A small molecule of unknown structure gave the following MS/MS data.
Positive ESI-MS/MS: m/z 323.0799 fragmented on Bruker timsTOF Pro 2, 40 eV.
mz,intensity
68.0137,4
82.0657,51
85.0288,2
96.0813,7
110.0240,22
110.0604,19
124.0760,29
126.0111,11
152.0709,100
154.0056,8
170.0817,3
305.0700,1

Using [M+H]+, the arithmetic 323.0799 - 1.0073 gives 322.0726 Da for M.
formula_candidates=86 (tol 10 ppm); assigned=C15H15ClN2O4; error=+1.8 ppm; rdbe=9
Reading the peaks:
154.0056 C7H5ClNO+, loss of C8H11NO3
152.0709 C8H10NO2+, loss of C7H6ClNO2
126.0111 C6H5ClN+, loss of C9H11NO4
124.0760 C7H10NO+, loss of C8H6ClNO3
110.0604 C6H8NO+, loss of C9H8ClNO3
110.0240 C5H4NO2+, loss of C10H12ClNO2
82.0657 C5H8N+, loss of C10H8ClNO4
Interpreted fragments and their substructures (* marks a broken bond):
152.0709 *C(=O)c1nc(C(C)C)oc1C
126.0111 *Nc1cc(*)cc(Cl)c1
124.0760 *c1nc(C(C)C)oc1C
110.0240 *C(=O)c1nc(*)oc1C
Result: 3-chloro-5-[5-methyl-2-(propan-2-yl)-1,3-oxazole-4-amido]benzoic acid | C15H15ClN2O4 | Cc1oc(C(C)C)nc1C(=O)Nc1cc(Cl)cc(C(=O)O)c1
